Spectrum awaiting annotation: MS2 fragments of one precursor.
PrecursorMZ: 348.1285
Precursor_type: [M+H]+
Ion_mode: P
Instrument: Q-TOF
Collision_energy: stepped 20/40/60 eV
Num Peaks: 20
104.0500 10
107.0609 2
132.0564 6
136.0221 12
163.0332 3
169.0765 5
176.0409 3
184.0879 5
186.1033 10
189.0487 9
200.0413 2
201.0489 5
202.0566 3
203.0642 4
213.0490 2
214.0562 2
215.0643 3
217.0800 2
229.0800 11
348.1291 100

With [M+H]+ as the ion type, we get M = 348.1285 - 1.0073 = 347.1212.
Even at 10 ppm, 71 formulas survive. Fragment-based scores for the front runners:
C16H18FN5OS -1.1 ppm, 100%
C13H16F3N5O3 +2.0 ppm, 78%
C19H17N5S +2.2 ppm, 100%
C18H22ClN3S -3.1 ppm, 100%
C18H19ClFN3O +3.3 ppm, 82%
Coverage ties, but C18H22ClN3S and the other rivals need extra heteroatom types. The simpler C19H17N5S is right (+2.2 ppm; RDBE 14).
Which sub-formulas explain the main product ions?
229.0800 C13H13N2S+, loss of C6H5N3
189.0487 C10H9N2S+, loss of C9H9N3
186.1033 C11H12N3+, loss of C8H6N2S
184.0879 C11H10N3+, loss of C8H8N2S
136.0221 C7H6NS+, loss of C12H12N4
132.0564 C7H6N3+, loss of C12H12N2S
104.0500 C7H6N+, loss of C12H12N4S
Solution: 2-{4-[4-(pyridin-4-yl)-1,3-thiazol-2-yl]piperidin-1-yl}pyridine-3-carbonitrile (C19H17N5S), SMILES N#Cc1cccnc1N1CCC(c2nc(-c3ccncc3)cs2)CC1.
